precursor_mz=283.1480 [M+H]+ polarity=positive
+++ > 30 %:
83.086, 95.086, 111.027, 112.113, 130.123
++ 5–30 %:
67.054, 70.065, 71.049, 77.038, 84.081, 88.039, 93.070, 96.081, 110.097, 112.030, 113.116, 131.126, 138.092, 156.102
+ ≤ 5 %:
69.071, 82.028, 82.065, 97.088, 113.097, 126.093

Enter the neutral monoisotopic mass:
282.1402
Provide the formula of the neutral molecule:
C14H22N2O2S
Write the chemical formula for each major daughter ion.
138.092 C8H12NO+, 130.123 C7H16NO+, 112.113 C7H14N+, 111.027 C6H7S+, 95.086 C7H11+, 83.086 C6H11+, 70.065 C4H8N+, 67.054 C5H7+
What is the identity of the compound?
4-(hydroxymethyl)-N-[2-(thiophen-3-yl)ethyl]azepane-1-carboxamide
Proposed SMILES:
OCC1CCCN(C(=O)NCCc2ccsc2)CC1
MS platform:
Bruker timsTOF Pro 2
Energy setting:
40 eV
Collision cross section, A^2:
162.5
